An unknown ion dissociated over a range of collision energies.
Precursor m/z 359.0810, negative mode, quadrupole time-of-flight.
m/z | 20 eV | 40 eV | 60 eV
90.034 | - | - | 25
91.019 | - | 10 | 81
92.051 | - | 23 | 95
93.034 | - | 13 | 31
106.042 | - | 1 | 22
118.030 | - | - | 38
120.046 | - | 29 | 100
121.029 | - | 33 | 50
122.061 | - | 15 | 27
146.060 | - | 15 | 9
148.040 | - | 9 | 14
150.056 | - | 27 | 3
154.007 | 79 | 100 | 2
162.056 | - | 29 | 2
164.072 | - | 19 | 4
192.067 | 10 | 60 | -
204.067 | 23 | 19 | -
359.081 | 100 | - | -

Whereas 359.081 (C18H16ClN2O4-) is the most intense fragment under gentle conditions, 120.046 (C7H6NO-) prevails under harsh ones.
Q: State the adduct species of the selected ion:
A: [M-H]-
Q: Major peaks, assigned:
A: 204.067 C11H10NO3-, 192.067 C10H10NO3-, 164.072 C9H10NO2-, 162.056 C9H8NO2-, 154.007 C7H5ClNO-, 150.056 C8H8NO2-, 148.040 C8H6NO2-, 146.060 C9H8NO-
Q: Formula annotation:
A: C18H17ClN2O4
Q: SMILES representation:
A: O=C(CCNC(=O)c1ccc(Cl)cc1)NCc1ccc2c(c1)OCO2
